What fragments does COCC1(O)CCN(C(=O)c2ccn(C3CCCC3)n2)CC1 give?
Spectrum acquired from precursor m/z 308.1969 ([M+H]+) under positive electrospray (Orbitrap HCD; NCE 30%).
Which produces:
  Ion m/z    Height
  95.0239        17
  96.0807        17
 128.1070         7
 163.0866       100
 181.0973        87
 192.1133        16
 222.1242         4
 258.1601        16
 290.1864        37
 308.1973        11
